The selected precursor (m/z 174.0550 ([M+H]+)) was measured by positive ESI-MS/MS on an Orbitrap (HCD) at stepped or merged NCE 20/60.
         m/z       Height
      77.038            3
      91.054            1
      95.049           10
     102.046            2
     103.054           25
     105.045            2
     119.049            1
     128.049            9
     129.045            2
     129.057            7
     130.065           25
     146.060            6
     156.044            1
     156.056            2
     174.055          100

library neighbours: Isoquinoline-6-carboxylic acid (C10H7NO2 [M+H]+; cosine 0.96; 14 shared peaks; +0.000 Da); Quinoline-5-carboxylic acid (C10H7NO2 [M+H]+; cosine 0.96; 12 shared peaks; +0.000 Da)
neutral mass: 173.0477
formula: C10H7NO2
smiles: O=C(O)c1cccc2cnccc12
name: Isoquinoline-5-carboxylic acid
